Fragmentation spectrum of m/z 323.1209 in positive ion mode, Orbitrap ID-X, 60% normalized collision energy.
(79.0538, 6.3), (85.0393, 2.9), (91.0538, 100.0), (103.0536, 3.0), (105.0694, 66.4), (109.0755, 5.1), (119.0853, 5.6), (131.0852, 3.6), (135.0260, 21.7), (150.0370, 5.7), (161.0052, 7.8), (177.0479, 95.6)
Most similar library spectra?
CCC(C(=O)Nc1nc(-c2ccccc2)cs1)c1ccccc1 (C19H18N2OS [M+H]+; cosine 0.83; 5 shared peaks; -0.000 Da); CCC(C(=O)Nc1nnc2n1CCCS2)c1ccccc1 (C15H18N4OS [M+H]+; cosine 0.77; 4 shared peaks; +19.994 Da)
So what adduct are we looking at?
[M+H]+
Formula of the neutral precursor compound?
C19H18N2OS
Key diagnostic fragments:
91.0538 = benzyl/tropylium
Inferred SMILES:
CC(CC=NNC(=O)c1csc2ccccc12)c1ccccc1
